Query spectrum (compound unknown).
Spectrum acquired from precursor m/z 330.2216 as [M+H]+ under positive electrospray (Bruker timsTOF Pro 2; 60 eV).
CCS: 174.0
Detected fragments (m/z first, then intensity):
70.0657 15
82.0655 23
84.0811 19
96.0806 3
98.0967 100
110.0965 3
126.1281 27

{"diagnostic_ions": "84.0811 = tetrahydropyridinium (piperidine type), 70.0657 = pyrrolinium (proline/pyrrolidine immonium)", "formula": "C16H31N3O2S", "smiles": "C1(S(=O)(=O)N2CCCC2)CCN(CCCN2CCCCC2)C1", "name": "1-{3-[3-(pyrrolidine-1-sulfonyl)pyrrolidin-1-yl]propyl}piperidine"}
